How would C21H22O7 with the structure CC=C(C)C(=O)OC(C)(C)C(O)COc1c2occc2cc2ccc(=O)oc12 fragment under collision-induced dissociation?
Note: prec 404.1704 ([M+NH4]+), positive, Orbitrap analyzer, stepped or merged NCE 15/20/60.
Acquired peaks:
strong (>30%): 269.081 [C16H13O4+] 369.134 [C21H21O6+] 55.054 [C4H7+] 173.024 [C10H5O3+]
medium (5-30%): 167.107 [C10H15O2+] 83.049 [C5H7O+] 241.086 [C15H13O3+] 287.092 [C16H15O5+] 203.034 [C11H7O4+] 201.019 [C11H5O4+] 157.029 [C10H5O2+] 67.054 [C5H7+]
